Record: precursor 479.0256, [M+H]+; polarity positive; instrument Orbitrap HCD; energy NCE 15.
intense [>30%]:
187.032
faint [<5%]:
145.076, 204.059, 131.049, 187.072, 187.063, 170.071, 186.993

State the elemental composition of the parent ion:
C21H18Cl3N4OS+
Formula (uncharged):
C21H17Cl3N4OS
Can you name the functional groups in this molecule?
amide; aniline nitrogen; benzene ring; pyridine
SMILES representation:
O=C(C=Cc1ccccc1)NC(NC(=S)Nc1cccc2cccnc12)C(Cl)(Cl)Cl
What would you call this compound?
salubrinal
